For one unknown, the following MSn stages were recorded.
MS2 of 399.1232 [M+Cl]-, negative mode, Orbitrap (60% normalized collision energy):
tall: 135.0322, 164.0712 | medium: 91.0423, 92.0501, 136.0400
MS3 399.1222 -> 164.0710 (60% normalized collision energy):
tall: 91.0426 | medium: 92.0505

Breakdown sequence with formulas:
C20H20ClN4O3- -(C11H10ClN3O)-> C9H10NO2-
1. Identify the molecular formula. C20H20N4O3
2. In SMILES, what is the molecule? CCOC(=O)c1ccc(NC(=O)NCc2ccc(-n3cccn3)cc2)cc1
